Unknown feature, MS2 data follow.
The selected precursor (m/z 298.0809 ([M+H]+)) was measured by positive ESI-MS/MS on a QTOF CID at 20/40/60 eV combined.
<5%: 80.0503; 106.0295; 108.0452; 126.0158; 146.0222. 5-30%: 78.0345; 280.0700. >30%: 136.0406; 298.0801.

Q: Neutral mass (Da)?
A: 297.0725
Q: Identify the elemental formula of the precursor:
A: C13H11F3N3O2+
Q: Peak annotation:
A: 280.0700 C13H9F3N3O+; 146.0222 C6H3F3N+; 136.0406 C7H6NO2+
Q: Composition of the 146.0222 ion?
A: C6H3F3N+
Q: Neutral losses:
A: H2O (water) to 280.0700
Q: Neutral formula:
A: C13H10F3N3O2
Q: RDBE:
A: 9
Q: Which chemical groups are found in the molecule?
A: amide; methoxy; pyridine; trifluoromethyl
Q: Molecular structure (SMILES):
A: COc1ncccc1C(=O)Nc1cc(C(F)(F)F)ccn1
